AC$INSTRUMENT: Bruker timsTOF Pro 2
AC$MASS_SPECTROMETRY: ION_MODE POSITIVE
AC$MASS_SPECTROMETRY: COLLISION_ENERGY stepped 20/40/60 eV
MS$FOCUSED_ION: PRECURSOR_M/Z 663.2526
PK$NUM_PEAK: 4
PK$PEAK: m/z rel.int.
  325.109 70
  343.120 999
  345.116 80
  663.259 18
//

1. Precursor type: [2M+Na]+
2. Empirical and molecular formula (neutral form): C15H20N4O2S
